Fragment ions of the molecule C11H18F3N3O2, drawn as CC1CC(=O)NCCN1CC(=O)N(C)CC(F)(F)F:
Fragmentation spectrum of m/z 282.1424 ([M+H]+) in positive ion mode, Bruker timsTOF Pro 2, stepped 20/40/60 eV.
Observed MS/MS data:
m/z (Th)	Relative	annotation
86.061	0.33	C4H8NO+
99.092	0.33	C5H11N2+
112.076	0.59	C6H10NO+
126.053	0.48	C4H7F3N+
141.103	0.24	C7H13N2O+
197.090	0.38	C7H12F3N2O+
240.132	1.00	C9H17F3N3O+
282.143	0.51	C11H19F3N3O2+
